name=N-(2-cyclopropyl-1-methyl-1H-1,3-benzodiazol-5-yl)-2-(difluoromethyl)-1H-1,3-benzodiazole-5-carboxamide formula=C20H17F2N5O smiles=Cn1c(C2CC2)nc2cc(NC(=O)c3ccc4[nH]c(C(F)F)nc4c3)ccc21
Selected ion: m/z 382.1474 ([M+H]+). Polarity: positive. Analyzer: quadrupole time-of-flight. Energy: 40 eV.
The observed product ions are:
strong (>30%): 342.1355 382.1482
medium (5-30%): 187.1111 189.1039 195.0378 214.0983 362.1426
weak (<5%): 173.0956
CCS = 201.7
